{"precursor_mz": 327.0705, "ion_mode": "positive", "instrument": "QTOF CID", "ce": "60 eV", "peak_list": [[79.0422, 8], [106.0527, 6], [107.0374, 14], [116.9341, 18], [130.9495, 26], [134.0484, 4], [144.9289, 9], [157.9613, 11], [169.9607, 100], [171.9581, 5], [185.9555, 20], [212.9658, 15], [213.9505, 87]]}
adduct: [M+H]+
neutral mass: 326.0630
formula: C14H19BrN2O2
rdbe: 6
name: 5-bromo-N-cycloheptyl-1-methyl-4-oxo-1,4-dihydropyridine-3-carboxamide
smiles: Cn1cc(Br)c(=O)c(C(=O)NC2CCCCCC2)c1
